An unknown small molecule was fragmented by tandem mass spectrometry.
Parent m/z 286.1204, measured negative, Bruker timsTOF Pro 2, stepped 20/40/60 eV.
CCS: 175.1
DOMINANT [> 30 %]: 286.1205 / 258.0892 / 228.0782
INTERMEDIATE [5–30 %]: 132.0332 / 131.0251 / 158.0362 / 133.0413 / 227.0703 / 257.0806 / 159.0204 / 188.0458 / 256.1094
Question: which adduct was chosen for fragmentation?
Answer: [M-H]-
Question: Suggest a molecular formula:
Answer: C15H17N3O3
Question: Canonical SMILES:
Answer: CCOc1nc2cc(C(=O)N3CCC34COC4)ccc2[nH]1
